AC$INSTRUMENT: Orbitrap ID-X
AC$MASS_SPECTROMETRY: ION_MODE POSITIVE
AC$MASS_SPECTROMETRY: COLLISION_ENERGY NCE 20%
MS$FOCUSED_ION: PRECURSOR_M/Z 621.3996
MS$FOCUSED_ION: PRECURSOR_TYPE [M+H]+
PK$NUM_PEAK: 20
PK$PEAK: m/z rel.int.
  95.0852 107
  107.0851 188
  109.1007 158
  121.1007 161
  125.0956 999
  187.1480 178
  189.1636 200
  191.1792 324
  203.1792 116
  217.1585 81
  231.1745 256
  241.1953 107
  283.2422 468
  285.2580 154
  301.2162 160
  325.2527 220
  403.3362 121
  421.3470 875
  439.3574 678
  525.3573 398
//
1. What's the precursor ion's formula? C35H57O9+
2. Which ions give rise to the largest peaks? 525.3573 C33H49O5+, 439.3574 C30H47O2+, 421.3470 C30H45O+, 283.2422 C21H31+, 125.0956 C8H13O+
3. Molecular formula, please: C35H56O9
4. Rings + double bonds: 8
5. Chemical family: Prenol lipids / Triterpenoids
6. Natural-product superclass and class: Terpenoids > Triterpenoids > Dammarane and Protostane triterpenoids
7. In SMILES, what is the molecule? C=C(C)C(O)CCC(C)(O)C1(O)CCC2(C)C1C(OC(C)=O)CC1C3(C)CCC(OC(=O)CC(=O)O)C(C)(C)C3CCC12C
8. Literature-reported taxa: Betula pendula
